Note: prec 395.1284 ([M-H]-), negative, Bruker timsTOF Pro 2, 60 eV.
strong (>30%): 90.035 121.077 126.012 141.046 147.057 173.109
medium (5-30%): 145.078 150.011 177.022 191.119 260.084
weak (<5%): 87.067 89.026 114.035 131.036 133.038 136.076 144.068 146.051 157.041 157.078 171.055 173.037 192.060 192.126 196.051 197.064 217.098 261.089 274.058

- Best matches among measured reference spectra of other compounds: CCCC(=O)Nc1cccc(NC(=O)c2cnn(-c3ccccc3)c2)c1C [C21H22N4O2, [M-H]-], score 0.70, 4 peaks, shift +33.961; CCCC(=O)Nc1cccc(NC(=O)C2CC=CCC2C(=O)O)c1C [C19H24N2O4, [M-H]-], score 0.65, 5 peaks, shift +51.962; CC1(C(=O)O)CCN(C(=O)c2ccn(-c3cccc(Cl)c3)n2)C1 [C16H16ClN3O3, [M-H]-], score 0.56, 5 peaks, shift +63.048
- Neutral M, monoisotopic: 396.1353
- Give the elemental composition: C21H21ClN4O2
- Assign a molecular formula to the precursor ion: C21H20ClN4O2-
- Canonical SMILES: CCCC(=O)Nc1cccc(NC(=O)c2cnn(-c3ccccc3Cl)c2)c1C
- Best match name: N-(3-butanamido-2-methylphenyl)-1-(2-chlorophenyl)-1H-pyrazole-4-carboxamide
